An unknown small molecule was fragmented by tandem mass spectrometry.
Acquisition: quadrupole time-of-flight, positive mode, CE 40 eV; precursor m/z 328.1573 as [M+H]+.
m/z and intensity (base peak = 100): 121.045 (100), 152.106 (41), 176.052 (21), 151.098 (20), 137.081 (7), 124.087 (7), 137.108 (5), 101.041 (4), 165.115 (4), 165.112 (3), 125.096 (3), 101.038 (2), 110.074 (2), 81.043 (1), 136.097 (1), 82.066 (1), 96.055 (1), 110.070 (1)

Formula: C17H18FN5O
Rdbe: 11
Smiles: CCc1nnc2n1CCN(Cc1ncc(-c3ccc(F)cc3)o1)C2
Name: 2-({3-ethyl-5H,6H,7H,8H-[1,2,4]triazolo[4,3-a]pyrazin-7-yl}methyl)-5-(4-fluorophenyl)-1,3-oxazole
